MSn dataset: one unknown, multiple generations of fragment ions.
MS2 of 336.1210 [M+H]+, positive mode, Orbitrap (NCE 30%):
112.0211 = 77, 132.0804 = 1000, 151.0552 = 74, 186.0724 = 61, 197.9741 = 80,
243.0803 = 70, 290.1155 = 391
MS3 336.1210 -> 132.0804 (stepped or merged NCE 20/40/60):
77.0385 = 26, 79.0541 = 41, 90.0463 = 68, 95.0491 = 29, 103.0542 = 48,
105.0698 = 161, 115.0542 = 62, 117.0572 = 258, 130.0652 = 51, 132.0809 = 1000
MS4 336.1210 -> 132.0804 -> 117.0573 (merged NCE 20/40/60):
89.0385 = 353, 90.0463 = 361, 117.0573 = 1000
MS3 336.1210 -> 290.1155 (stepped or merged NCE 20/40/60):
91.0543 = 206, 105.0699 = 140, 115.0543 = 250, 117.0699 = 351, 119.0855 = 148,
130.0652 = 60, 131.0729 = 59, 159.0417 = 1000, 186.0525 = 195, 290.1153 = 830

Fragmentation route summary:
C18H17F3NO2+ -(C9H7F3O2)-> C9H10N+ -(CH3)-> C8H7N+
C18H17F3NO2+ -(CH2O2)-> C17H15F3N+
Question: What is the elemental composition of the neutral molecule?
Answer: C18H16F3NO2
Question: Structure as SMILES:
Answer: O=C(C(O)c1cccc(C(F)(F)F)c1)N1CCc2ccccc2C1
